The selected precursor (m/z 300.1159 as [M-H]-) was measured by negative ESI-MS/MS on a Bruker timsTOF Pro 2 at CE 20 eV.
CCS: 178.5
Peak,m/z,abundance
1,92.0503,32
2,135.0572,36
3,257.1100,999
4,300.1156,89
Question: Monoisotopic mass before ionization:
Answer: 301.1227
Question: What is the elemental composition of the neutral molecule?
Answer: C16H16FN3O2
Question: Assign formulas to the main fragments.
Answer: 257.1100 C15H14FN2O-, 92.0503 C6H6N-
Question: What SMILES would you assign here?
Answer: NC(=O)Nc1ccc(C(=O)NCCc2ccc(F)cc2)cc1
